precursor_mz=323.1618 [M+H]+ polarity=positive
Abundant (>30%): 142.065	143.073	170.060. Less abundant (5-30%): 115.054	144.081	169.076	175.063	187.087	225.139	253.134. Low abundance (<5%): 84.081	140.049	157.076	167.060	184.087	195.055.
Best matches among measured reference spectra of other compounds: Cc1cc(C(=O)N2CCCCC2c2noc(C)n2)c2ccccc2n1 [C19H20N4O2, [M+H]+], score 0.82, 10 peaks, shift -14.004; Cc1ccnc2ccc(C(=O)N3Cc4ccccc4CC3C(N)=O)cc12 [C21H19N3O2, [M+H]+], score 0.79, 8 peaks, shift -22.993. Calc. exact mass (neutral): 322.1542. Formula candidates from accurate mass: C9H20ClFN10 (+0.1 ppm), C17H18N6O (+1.0 ppm), C9H19F5N6O (+1.5 ppm), C15H23N4O2P (-4.2 ppm); 19 CHNOPSFCl formulas within 5 ppm. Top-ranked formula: C17H18N6O. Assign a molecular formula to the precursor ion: C17H19N6O+. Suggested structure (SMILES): O=C(NC1(c2nn[nH]n2)CCCC1)c1ccc2nccc(C)c2c1. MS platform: Orbitrap ID-X. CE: 60% (normalized).
